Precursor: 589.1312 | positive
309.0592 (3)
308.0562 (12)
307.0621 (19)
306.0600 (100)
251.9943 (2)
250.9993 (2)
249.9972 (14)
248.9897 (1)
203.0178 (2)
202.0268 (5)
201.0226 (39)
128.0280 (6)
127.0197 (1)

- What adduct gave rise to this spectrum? [2M+Na]+
- What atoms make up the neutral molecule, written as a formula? C13H17NO2S2
- Write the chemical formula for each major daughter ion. 306.0600 C13H17NNaO2S2+; 249.9972 C9H9NNaO2S2+
- Suggested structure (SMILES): C(c1nc(-c2ccsc2)oc1C)S(=O)CCCC
- MS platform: Bruker timsTOF Pro 2
- Which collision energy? 40 eV
- Collision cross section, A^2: 230.6
